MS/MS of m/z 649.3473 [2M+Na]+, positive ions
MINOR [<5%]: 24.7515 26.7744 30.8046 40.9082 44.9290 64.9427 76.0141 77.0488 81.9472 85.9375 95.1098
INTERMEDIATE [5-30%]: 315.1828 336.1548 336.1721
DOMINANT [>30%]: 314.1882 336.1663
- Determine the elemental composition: C18H23N3O2
- Calculate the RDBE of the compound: 9
- Moieties: aniline nitrogen; benzene ring; piperidine
- SMILES: c1cc(N2CCCCC2)ccc1-c1noc(C2CCCCO2)n1
- Instrument: Bruker timsTOF Pro 2
- Collision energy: 60 eV
- Collision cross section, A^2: 254.9
